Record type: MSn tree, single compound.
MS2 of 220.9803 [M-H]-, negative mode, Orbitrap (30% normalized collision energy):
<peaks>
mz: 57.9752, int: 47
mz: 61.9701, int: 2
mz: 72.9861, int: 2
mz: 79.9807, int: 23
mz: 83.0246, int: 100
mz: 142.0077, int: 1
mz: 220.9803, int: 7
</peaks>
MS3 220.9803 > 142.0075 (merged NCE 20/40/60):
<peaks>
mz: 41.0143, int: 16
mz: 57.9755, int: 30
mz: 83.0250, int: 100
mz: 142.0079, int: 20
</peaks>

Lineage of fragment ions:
C4H5N4O3S2- -(HNO2S)-> C4H4N3OS-
{"formula": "C4H6N4O3S2", "name": "acetazolamide", "smiles": "CC(=O)Nc1nnc(S(N)(=O)=O)s1"}
